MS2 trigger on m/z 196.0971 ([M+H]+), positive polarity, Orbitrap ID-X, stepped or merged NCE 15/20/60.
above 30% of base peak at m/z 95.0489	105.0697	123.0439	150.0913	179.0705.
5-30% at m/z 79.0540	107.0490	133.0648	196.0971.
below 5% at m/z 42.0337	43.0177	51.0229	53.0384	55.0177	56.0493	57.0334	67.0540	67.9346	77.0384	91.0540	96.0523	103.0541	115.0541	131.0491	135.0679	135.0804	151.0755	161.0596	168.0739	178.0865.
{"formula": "C10H13NO3", "name": "Metyrosine", "smiles": "CC(N)(Cc1ccc(O)cc1)C(=O)O"}
